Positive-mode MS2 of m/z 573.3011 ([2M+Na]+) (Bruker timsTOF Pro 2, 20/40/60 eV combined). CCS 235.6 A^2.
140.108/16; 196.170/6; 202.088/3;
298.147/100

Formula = C13H25NO3S
Precursor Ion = C26H50N2NaO6S2+
Name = N-tert-butyl-N-(2-methanesulfonylethyl)-2,2-dimethylcyclopropane-1-carboxamide
Smiles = CC1(C)CC1C(=O)N(CCS(C)(=O)=O)C(C)(C)C
